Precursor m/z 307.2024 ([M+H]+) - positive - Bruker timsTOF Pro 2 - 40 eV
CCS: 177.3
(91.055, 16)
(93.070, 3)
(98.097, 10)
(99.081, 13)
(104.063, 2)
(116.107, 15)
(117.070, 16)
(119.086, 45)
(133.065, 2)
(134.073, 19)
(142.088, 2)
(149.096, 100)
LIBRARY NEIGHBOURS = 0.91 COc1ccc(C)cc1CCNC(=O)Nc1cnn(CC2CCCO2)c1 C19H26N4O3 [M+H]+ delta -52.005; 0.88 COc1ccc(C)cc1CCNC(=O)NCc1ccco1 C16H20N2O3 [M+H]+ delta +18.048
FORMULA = C17H26N2O3
RDBE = 6
NAME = 2-(hydroxymethyl)-N-[1-(2-methoxy-5-methylphenyl)ethyl]-2-methylpyrrolidine-1-carboxamide
SMILES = COc1ccc(C)cc1C(C)NC(=O)N1CCCC1(C)CO
